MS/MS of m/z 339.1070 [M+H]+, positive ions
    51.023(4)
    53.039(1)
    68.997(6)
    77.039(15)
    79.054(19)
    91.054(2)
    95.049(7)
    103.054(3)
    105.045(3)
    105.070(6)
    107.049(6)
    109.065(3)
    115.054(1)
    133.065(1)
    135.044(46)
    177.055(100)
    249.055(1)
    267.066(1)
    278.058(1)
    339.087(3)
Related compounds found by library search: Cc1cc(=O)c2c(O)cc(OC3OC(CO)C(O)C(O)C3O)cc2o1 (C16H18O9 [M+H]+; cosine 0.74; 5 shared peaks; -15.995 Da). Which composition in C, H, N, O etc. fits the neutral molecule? C16H18O8. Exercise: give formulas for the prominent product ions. 177.055 C10H9O3+; 135.044 C8H7O2+; 77.039 C6H5+; 68.997 C3HO2+; 51.023 C4H3+. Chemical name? Gerberinside. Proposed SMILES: Cc1cccc2oc(=O)cc(OC3OC(CO)C(O)C(O)C3O)c12. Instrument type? Orbitrap ID-X, MSn scans merged into one pseudo-MS2. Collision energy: merged NCE 20/40/45/60.
